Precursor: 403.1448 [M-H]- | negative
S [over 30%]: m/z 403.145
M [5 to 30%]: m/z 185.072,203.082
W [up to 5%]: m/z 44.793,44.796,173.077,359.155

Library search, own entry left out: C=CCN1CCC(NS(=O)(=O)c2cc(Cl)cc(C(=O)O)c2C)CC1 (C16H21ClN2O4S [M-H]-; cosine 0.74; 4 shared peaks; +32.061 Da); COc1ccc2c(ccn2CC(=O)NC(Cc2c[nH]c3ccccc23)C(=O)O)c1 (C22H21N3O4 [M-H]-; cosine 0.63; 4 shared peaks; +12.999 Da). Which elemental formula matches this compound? C24H21FN2O3. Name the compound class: Benzenoids / Naphthalenes. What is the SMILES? CC(C(=O)Nc1cc(C#N)ccc1CCCC(=O)O)c1ccc(F)c2ccccc12. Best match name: ONO-AE3-208. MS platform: Orbitrap ID-X. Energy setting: 20% (normalized).
